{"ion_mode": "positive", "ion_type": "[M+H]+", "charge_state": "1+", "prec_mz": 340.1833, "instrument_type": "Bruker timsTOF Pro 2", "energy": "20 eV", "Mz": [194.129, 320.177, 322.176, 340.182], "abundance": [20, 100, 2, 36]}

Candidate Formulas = C17H23F2N3O2 (+0.6 ppm), C12H29N5O2S2 (-0.7 ppm), C12H24ClF2N7 (+3.1 ppm), C10H20F3N9O (+5.1 ppm), C15H31ClNO3P (+8.9 ppm); 30 CHNOPSFCl formulas within 10 ppm
Formula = C17H23F2N3O2
Fragments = 320.177 C17H23FN3O2+; 194.129 C10H16N3O+
Neutral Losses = FH (hydrogen fluoride) to 320.177
Groups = amide; piperidine
Smiles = O=C(C1CCCC(F)(F)C1)N1CCC(c2noc(C3CC3)n2)CC1
